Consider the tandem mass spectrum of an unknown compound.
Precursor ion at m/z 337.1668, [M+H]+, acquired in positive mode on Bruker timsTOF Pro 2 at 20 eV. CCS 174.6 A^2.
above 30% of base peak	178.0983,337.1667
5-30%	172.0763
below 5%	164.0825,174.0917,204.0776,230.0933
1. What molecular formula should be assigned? C19H20N4O2
2. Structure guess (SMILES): Cc1ccc(-c2cc(CN3CCc4nn(C)c(=O)cc4C3)on2)cc1
